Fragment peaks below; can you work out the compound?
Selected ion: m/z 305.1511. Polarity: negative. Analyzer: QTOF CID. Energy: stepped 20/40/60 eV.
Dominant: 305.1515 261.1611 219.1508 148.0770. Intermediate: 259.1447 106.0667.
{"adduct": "[M-H]-", "neutral_mass": "306.1580", "precursor_ion": "C16H21N2O4-", "fragments": "261.1611 C15H21N2O2-, 219.1508 C13H19N2O-, 148.0770 C9H10NO-", "neutral_losses": "CO2 (carbon dioxide) to 261.1611", "formula": "C16H22N2O4", "rdbe": "7", "groups": "carboxylic acid; amide; benzene ring", "smiles": "c1cc(C)c(C(=O)NC(CCCC)C(=O)O)cc1NC(C)=O", "name": "(2S)-2-[(5-acetamido-2-methylphenyl)formamido]hexanoic acid"}
